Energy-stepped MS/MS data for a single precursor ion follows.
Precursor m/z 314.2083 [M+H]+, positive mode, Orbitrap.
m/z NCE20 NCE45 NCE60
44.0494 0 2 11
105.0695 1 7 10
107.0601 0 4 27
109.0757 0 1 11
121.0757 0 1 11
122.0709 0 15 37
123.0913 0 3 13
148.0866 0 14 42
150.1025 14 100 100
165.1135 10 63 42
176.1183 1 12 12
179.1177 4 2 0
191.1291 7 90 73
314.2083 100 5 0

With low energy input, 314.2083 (C16H24N7+) is the prominent product ion; with high energy input, 150.1025 (C8H12N3+) is.
Q: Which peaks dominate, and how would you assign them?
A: 191.1291 C10H15N4+, 176.1183 C10H14N3+, 165.1135 C8H13N4+, 150.1025 C8H12N3+, 148.0866 C8H10N3+, 122.0709 C6H8N3+, 121.0757 C7H9N2+, 109.0757 C6H9N2+
Q: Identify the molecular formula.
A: C16H23N7
Q: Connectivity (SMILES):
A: Cc1cc(N2CCN(c3ccc(N(C)C)nn3)CC2)nc(C)n1
